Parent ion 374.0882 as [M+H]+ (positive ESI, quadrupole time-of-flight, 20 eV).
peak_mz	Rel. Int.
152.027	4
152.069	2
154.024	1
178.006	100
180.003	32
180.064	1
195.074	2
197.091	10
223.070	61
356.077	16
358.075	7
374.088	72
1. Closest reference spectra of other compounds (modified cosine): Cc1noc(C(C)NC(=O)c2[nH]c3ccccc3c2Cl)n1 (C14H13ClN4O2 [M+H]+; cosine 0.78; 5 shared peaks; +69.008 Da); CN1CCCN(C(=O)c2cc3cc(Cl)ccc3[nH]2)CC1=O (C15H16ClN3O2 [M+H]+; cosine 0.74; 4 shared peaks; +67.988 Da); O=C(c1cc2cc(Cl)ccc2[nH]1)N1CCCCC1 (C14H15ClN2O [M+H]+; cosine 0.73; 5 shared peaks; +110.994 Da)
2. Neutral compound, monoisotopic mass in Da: 373.0805
3. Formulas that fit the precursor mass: C16H15ClF3N3O2 (+1.2 ppm), C14H11F4N5O3 (+3.0 ppm), C17H10F3N5O2 (+6.1 ppm); 137 CHNOPSFCl formulas within 10 ppm
4. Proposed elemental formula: C16H15ClF3N3O2
5. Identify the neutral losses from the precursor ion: H2O (water) to 356.077
6. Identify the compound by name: 5-chloro-N-[2-oxo-1-(2,2,2-trifluoroethyl)piperidin-3-yl]-1H-indole-2-carboxamide
7. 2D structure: O=C(NC1CCCN(CC(F)(F)F)C1=O)c1cc2cc(Cl)ccc2[nH]1
